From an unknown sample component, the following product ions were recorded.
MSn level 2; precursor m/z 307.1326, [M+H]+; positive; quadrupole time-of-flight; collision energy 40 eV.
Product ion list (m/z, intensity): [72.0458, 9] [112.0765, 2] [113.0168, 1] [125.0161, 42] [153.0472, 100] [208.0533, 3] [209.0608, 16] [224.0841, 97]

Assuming [M+H]+, subtracting the adduct gives 307.1326 - 1.0073 = 306.1253 Da for the neutral.
Elemental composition C15H19ClN4O (+1.9 ppm, RDBE 8), picked from 42 formulas within 10 ppm.
Observed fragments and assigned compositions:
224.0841 C12H15ClNO+, loss of C3H5N3
208.0533 C11H11ClNO+, loss of C4H9N3
153.0472 C9H10Cl+, loss of C6H10N4O
125.0161 C7H6Cl+, loss of C8H14N4O; chlorobenzyl
72.0458 C3H6NO+, loss of C12H14ClN3
These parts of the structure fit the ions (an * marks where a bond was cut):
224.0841 *CCNC(=O)C(C)(C)c1cccc(Cl)c1
208.0533 *CNC(=O)C(C)(C)c1cccc(Cl)c1
153.0472 *C(C)(C)c1cccc(Cl)c1
72.0458 *CCNC(*)=O
Answer: C15H19ClN4O, Cc1nncn1CCNC(=O)C(C)(C)c1cccc(Cl)c1
